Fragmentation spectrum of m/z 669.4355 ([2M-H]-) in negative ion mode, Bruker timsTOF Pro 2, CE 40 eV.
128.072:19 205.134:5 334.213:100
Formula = C18H29N3O3
Precursor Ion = C36H57N6O6-
Groups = carboxylic acid; amide; piperidine; pyrazole
Name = (2R)-1-{3-[3,5-dimethyl-1-(2-methylpropyl)-1H-pyrazol-4-yl]propanoyl}piperidine-2-carboxylic acid
Smiles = Cc1nn(CC(C)C)c(C)c1CCC(=O)N1CCCCC1C(=O)O
